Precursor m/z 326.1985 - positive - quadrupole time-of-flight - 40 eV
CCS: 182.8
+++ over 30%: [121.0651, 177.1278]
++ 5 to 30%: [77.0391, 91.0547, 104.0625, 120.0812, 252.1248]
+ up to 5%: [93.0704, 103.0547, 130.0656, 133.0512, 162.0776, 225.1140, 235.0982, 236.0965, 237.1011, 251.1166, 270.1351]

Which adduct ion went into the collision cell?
[M+H]+
If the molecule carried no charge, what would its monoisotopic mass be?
325.1903
Which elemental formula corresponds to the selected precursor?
C18H24N5O+
Main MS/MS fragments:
252.1248 C14H14N5+; 177.1278 C12H17O+; 121.0651 C8H9O+; 91.0547 C7H7+; 77.0391 C6H5+
Determine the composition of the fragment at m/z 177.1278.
C12H17O+
Loss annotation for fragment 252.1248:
C4H10O
Can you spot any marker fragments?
91.0547 = benzyl/tropylium, 77.0391 = phenyl
Identify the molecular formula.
C18H23N5O
Note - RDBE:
10
Structural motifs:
aniline nitrogen; benzene ring; pyrazole; pyrimidine
What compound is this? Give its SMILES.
Cn1ncc2c(NCc3cccc(COC(C)(C)C)c3)ncnc21
Which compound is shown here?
N-({3-[(tert-butoxy)methyl]phenyl}methyl)-1-methyl-1H-pyrazolo[3,4-d]pyrimidin-4-amine
